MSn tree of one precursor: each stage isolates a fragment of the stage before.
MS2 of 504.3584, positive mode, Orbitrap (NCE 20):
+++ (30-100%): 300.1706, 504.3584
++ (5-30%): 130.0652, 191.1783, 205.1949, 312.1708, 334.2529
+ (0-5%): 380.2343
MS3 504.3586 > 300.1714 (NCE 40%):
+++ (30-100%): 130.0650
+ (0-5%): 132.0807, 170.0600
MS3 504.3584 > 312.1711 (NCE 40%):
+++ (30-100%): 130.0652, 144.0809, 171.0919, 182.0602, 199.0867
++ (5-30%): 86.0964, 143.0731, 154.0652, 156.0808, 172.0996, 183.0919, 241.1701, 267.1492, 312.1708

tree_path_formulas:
C32H46N3O2+ -(C15H24)-> C17H22N3O2+
C32H46N3O2+ -(C14H24)-> C18H22N3O2+
adduct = [M+H]+
formula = C32H45N3O2
class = Indoles and derivatives / Pyrroloindoles
smiles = CC(C)CC1NC(=O)C2CC34CC5C6(C)CCCC(C)(C)C6CCC5(C)N(c5ccccc53)C4N2C1=O
